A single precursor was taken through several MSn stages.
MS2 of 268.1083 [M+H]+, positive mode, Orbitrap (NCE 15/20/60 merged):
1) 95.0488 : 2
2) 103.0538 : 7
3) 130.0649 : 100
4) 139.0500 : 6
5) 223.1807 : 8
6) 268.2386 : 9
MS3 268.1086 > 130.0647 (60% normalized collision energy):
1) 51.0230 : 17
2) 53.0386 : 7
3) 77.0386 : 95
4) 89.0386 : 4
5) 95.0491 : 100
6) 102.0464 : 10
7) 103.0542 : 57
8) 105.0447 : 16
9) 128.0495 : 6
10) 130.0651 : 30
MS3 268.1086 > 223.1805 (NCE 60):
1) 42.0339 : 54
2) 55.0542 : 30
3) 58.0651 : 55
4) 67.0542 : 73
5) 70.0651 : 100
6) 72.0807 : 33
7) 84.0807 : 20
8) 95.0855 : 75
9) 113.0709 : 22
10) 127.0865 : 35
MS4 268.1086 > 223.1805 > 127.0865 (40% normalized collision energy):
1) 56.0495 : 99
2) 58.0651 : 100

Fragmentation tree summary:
C15H14N3O2+ -(C6H6N2O2)-> C9H8N+
1. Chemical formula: C15H13N3O2
2. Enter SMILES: O=C(NCc1cc2ccccc2[nH]1)c1cc[nH]c(=O)c1
